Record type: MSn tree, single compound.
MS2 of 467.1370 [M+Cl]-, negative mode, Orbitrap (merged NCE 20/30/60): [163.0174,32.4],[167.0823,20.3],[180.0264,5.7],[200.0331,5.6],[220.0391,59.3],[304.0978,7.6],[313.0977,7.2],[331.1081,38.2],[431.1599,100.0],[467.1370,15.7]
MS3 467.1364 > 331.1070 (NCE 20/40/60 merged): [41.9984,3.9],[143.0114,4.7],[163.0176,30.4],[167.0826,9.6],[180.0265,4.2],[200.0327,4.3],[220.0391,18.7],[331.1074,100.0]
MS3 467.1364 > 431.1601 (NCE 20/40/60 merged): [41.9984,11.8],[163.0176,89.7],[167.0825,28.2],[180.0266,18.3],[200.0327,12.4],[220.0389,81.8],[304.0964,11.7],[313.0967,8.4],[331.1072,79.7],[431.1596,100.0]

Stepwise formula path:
C20H24ClF4N2O4- -(ClH)-> C20H23F4N2O4-
Formula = C20H24F4N2O4
Smiles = CC(C)(C)OC(=O)N1CCC(C(=O)NCC(=O)c2ccc(F)c(C(F)(F)F)c2)CC1
